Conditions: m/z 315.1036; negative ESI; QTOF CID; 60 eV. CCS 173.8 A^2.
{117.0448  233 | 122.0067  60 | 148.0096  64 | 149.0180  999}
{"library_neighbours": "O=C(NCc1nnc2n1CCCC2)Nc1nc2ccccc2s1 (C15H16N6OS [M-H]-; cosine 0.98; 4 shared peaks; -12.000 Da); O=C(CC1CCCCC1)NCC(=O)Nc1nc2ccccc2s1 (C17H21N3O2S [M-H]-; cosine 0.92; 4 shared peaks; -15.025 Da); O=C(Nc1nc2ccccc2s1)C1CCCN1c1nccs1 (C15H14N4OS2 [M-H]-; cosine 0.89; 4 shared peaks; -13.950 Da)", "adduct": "[M-H]-", "candidate_formulas": "C15H22Cl2N2O (-0.1 ppm), C14H16N6OS (+0.8 ppm), C21H16O3 (+2.9 ppm), C13H20F4O2S (-3.6 ppm), C11H14F6N4 (-4.4 ppm); 58 CHNOPSFCl formulas within 10 ppm", "formula": "C14H16N6OS", "fragments": "149.0180 C7H5N2S-; 148.0096 C7H4N2S-", "smiles": "CC(C)n1cnnc1CNC(=O)Nc1nc2ccccc2s1"}
